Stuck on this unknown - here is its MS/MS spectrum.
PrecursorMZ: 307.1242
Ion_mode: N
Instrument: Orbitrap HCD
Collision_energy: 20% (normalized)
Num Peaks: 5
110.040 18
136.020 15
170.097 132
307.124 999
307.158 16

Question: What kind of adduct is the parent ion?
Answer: [M-H]-
Question: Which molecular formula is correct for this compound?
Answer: C19H17FN2O
Question: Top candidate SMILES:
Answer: c1cccc2nc(CC)c(C)c(C(=O)Nc3ccc(F)cc3)c12
